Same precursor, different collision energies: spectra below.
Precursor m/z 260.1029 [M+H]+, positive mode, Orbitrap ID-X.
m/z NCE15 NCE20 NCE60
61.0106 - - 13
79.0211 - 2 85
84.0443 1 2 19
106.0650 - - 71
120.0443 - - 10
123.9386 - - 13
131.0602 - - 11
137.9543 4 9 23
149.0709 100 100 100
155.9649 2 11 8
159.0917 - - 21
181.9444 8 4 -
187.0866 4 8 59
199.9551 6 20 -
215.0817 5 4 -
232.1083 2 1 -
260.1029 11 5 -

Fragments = 187.0866 C11H11N2O+, 159.0917 C10H11N2+, 149.0709 C8H9N2O+, 131.0602 C8H7N2+, 120.0443 C7H6NO+, 106.0650 C7H8N+, 84.0443 C4H6NO+
Formula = C13H13N3O3
Class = Organoheterocyclic compounds > Isoindoles and derivatives > Isoindolines
Smiles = Nc1cccc2c1CN(C1CCC(=O)NC1=O)C2=O
Name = Lenalidomide
